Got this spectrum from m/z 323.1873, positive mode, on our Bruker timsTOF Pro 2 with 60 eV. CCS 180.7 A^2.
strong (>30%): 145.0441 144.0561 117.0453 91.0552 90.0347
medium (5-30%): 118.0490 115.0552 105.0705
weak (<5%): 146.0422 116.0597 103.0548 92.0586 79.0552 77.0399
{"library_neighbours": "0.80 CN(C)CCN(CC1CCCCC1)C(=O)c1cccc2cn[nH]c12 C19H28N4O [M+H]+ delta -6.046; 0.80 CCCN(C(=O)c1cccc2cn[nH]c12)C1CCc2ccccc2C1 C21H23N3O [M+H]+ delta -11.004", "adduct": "[M+H]+", "candidate_formulas": "C19H22N4O (+2.1 ppm), C17H27N2O2P (-3.1 ppm), C13H24F2N4O3 (-5.0 ppm), C16H26N4OS (-8.4 ppm), C17H32Cl2O (-9.3 ppm); 25 CHNOPSFCl formulas within 10 ppm", "formula": "C19H22N4O", "groups": "amide, tertiary amine, benzene ring, pyrazole", "smiles": "CN(C)CC(Cc1ccccc1)NC(=O)c1cccc2cn[nH]c12"}
